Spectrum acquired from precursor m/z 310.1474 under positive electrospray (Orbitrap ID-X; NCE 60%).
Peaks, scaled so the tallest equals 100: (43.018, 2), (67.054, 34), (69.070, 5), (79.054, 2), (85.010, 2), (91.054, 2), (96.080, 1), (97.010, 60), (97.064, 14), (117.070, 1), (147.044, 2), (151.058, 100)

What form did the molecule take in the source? [M+H]+
What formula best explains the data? C16H23NO3S
SMILES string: O=C(NCC1(O)CCOCC1)C1(c2cccs2)CCCC1
